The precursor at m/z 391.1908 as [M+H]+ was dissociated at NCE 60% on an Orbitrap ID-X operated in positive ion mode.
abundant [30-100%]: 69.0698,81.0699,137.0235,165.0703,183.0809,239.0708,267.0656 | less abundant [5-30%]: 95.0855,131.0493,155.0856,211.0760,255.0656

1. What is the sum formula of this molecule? C25H26O4
2. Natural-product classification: Shikimates and Phenylpropanoids; Isoflavonoids
3. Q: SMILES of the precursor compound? CC(C)=CCCC(C)=CCc1cc(-c2coc3cc(O)ccc3c2=O)ccc1O
4. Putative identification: Corylifol A
